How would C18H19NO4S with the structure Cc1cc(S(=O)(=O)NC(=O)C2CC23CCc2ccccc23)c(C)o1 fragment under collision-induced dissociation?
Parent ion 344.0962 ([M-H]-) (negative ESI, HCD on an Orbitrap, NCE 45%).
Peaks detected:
strong, over 30%: [41.9982 [CNO-]	79.9810 [H2NO2S-]	174.0233 [C6H8NO3S-]]
medium, 5 to 30%: [61.9704 [NOS-]	93.0345 [C6H5O-]	115.0554 [C9H7-]	143.0868 [C11H11-]	186.0928 [C12H12NO-]]
